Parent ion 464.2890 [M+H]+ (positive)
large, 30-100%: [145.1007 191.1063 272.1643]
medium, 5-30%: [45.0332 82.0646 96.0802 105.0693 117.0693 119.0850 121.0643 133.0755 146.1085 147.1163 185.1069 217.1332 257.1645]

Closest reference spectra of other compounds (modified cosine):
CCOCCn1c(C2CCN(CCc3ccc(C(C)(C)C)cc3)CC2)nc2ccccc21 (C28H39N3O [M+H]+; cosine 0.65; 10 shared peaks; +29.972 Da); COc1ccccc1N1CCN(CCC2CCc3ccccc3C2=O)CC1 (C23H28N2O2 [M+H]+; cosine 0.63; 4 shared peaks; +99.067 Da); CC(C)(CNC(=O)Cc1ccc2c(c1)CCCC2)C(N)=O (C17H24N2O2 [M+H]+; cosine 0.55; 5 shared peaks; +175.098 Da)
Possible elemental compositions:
C22H38N7O2P (-1.6 ppm), C24H33N9O (+2.0 ppm), C20H38FN5O6 (+2.4 ppm), C18H35F2N9O3 (-3.0 ppm), C28H37N3O3 (-3.8 ppm); 37 CHNOPSFCl formulas within 5 ppm
Assigned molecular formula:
C28H37N3O3
Which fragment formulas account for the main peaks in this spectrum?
272.1643 C17H22NO2+; 191.1063 C12H15O2+; 185.1069 C12H13N2+; 145.1007 C11H13+; 96.0802 C6H10N+
Class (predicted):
Organoheterocyclic compounds / Benzimidazoles
Annotated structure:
CCOCCn1c(C2CCN(CCc3ccc(C(C)(C)C(=O)O)cc3)CC2)nc2ccccc21
Exam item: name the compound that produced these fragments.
Bilastine
Instrument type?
Orbitrap ID-X
Energy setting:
NCE 60
